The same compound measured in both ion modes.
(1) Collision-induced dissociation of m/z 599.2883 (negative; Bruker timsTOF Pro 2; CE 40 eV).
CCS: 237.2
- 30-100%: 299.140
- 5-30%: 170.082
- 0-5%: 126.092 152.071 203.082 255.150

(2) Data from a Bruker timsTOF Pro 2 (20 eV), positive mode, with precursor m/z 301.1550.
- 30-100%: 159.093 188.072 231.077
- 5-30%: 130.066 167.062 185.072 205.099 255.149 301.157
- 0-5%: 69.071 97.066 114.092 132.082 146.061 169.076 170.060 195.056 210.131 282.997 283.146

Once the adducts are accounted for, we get 300.1478 from 599.2883 as [2M-H]-; 300.1477 from 301.1550 as [M+H]+.
Candidate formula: C17H20N2O3
MS2 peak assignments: from the [M+H]+ precursor, 255.149 C16H19N2O+; 231.077 C12H11N2O3+; 188.072 C11H10NO2+; 185.072 C11H9N2O+; 159.093 C10H11N2+
Top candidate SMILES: c1cccc2c(CC(NC(=O)C(C)C3CC3)C(=O)O)c[nH]c12
